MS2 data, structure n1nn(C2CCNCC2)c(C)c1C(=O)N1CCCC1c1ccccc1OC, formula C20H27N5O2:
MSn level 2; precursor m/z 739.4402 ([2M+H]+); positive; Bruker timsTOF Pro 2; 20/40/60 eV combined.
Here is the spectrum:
strong (>30%): 370.2237 [C20H28N5O2+]
medium (5-30%): 84.0812 [C5H10N+] 262.1650 [C13H20N5O+] 179.0914 [C8H11N4O+] 287.1502 [C15H19N4O2+]
weak (<5%): 161.0974 [C11H13O+] 190.0850 [C11H12NO2+] 165.1028
Ion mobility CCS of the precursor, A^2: 274.8
